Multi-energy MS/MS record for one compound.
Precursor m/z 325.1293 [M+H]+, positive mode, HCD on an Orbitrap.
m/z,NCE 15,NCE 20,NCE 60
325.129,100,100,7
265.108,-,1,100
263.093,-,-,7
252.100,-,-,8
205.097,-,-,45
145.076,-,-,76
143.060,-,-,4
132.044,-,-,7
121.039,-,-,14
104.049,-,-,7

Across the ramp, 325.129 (C17H17N4O3+) is the base peak at the low end and 265.108 (C15H13N4O+) at the high end.
1. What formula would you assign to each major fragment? 265.108 C15H13N4O+
2. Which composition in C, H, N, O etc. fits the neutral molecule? C17H16N4O3
3. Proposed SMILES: COCC(=O)Nc1ccc(-n2c(C)nc3ncccc3c2=O)cc1
